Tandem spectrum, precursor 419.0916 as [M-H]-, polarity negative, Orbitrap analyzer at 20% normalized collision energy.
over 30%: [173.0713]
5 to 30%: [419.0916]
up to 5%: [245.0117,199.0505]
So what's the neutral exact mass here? 420.0989
What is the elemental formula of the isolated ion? C22H16ClN4O3-
Top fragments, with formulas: 173.0713 C10H9N2O-
m/z 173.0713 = C10H9N2O-
Interpret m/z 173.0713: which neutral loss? C12H7ClN2O2
Molecular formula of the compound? C22H17ClN4O3
Any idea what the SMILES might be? Cn1nc(CC(=O)Nc2ccc(Oc3ccncc3)c(Cl)c2)c2ccccc2c1=O
